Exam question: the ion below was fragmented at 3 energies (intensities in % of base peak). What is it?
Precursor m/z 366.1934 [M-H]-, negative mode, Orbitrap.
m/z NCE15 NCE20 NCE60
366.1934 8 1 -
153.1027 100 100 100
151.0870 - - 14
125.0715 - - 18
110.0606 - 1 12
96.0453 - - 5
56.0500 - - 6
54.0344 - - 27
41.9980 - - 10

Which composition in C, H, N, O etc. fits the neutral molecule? C20H25N5O2. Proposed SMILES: O=C(NC1CC1)C1CCCN1C(=O)NCc1cnn(Cc2ccccc2)c1.
